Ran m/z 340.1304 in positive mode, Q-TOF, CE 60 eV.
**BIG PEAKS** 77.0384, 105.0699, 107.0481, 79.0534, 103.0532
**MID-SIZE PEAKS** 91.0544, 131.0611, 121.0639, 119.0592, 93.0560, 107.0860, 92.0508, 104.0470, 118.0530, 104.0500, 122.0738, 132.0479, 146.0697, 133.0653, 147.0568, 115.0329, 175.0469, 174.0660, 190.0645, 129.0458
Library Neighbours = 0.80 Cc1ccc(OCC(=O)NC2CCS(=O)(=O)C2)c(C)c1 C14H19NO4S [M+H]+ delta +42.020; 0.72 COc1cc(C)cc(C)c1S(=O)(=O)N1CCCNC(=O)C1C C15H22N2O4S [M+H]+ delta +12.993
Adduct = [M+H]+
Formula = C18H17N3O4
Precursor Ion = C18H18N3O4+
Fragments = 107.0481 C7H7O+, 105.0699 C8H9+, 103.0532 C8H7+, 79.0534 C6H7+, 77.0384 C6H5+
Smiles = Cc1ccc(C)c(OCC(=O)Nc2cccc(-c3noc(=O)[nH]3)c2)c1
